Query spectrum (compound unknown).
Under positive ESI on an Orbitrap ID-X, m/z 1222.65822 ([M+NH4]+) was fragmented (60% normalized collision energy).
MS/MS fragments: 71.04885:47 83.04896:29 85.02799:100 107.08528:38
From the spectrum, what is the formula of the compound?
C59H96O25
In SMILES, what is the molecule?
CC1OC(OC2C(CO)OC(OC(=O)C34CCC(C)(C)CC3C3=CCC5C6(C)CCC(OC7OCC(O)C(O)C7OC7OC(CO)C(O)C(O)C7OC7OC(C)C(O)C(O)C7O)C(C)(C)C6CCC5(C)C3(C)CC4)C(O)C2O)C(O)C(O)C1O
